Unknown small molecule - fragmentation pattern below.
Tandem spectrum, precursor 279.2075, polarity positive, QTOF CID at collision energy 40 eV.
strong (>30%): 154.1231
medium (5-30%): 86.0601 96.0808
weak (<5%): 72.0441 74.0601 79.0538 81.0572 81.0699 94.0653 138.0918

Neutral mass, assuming [M+H]+: 279.2075 - 1.0073 = 278.2002 Da.
Searched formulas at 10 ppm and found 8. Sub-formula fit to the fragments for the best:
C9H26N8S +0.4 ppm, 97%
C13H27FN2O3 -1.2 ppm, 7%
C16H26N2O2 +2.9 ppm, 100%
C11H27ClN6 +5.9 ppm, 7%
C9H23FN8O +8.4 ppm, 95%
Fragment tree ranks C16H26N2O2 first (+2.9 ppm, RDBE 5).
Explaining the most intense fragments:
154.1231 C9H16NO+, loss of C7H11NO
96.0808 C6H10N+, loss of C10H17NO2
86.0601 C4H8NO+, loss of C12H19NO
On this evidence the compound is 4-[(5-tert-butyl-1,3-oxazol-2-yl)methyl]-octahydro-2H-1,4-benzoxazine (C16H26N2O2), SMILES C(c1ncc(C(C)(C)C)o1)N1CCOC2CCCCC21.
